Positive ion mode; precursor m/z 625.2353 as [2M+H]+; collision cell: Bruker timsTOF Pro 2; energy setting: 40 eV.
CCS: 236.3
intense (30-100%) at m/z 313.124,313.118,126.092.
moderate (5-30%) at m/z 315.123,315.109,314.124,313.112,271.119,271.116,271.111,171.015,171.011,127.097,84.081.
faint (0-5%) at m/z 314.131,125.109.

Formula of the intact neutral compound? C14H20N2O4S
Give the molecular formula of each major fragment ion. 271.111 C12H19N2O3S+, 171.011 C7H7O3S+, 126.092 C7H12NO+, 125.109 C7H13N2+, 84.081 C5H10N+
Key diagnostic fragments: 84.081 = tetrahydropyridinium (piperidine type)
Compound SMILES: COc1ccc(S(=O)(=O)NC2CCN(C(C)=O)CC2)cc1
